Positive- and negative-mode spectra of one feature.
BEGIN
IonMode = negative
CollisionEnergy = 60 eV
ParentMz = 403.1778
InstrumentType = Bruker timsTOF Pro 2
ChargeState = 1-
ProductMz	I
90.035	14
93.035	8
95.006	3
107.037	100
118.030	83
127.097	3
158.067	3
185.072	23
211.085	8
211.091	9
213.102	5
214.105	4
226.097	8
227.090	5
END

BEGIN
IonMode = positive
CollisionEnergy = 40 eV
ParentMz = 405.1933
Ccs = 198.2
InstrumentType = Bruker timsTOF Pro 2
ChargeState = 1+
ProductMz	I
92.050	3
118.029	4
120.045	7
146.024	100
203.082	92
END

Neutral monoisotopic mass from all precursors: 404.1851 from 403.1778 as [M-H]-; 404.1860 from 405.1933 as [M+H]+.
{"formula": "C23H24N4O3", "fragments": "from the [M-H]- precursor, 226.097 C13H12N3O-; 185.072 C11H9N2O-; 118.030 C7H4NO-; 93.035 C6H5O-; 90.035 C6H4N-", "smiles": "N(C(=O)Nc1cccc(C(=O)N2CCCCC2c2nc3ccccc3o2)c1)C1CC1", "name": "1-{3-[2-(1,3-benzoxazol-2-yl)piperidine-1-carbonyl]phenyl}-3-cyclopropylurea"}
